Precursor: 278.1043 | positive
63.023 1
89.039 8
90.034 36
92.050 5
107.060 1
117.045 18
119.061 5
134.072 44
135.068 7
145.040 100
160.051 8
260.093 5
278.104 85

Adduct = [M+H]+
Candidate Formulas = C15H11N5O (+2.4 ppm), C7H15F4N5S (-5.1 ppm), C6H18Cl2FN7 (-5.2 ppm), C6H14F3N5O4 (-10.0 ppm); 24 CHNOPSFCl formulas within 10 ppm
Formula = C15H11N5O
Fragments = 145.040 C8H5N2O+, 134.072 C7H8N3+, 117.045 C7H5N2+
Smiles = O=C(Nc1nc2ccccc2[nH]1)c1n[nH]c2ccccc12
Instrument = Bruker timsTOF Pro 2
Collision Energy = stepped 20/40/60 eV
Ccs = 163.4
